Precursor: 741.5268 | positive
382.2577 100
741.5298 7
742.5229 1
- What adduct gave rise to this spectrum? [2M+Na]+
- Which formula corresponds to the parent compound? C20H33N5O
- Assign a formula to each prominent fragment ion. 382.2577 C20H33N5NaO+
- Which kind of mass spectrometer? Bruker timsTOF Pro 2
- Which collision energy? 20 eV
- CCS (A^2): 283.7
